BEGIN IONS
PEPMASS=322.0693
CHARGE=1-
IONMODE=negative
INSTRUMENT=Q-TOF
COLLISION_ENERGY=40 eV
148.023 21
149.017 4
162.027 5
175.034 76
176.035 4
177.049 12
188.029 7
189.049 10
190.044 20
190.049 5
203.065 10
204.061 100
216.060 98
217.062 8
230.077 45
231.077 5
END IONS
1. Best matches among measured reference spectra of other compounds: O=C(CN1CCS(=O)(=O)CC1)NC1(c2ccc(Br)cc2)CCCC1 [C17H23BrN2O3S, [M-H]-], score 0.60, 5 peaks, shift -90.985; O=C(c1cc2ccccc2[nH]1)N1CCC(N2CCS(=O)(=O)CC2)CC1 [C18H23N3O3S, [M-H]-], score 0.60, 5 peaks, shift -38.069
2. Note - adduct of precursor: [M-H]-
3. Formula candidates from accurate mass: C14H17N3O2S2 (+1.1 ppm), C10H20ClF2NO4S (-1.2 ppm), C10H17ClF3NO5 (+5.7 ppm); 72 CHNOPSFCl formulas within 10 ppm
4. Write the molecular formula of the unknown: C14H17N3O2S2
5. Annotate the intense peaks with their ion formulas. 230.077 C12H12N3S-, 216.060 C11H10N3S-, 204.061 C10H10N3S-, 190.044 C9H8N3S-, 175.034 C9H7N2S-
6. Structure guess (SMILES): CSCCC(Nc1ncnc2sc3c(c12)CCC3)C(=O)O
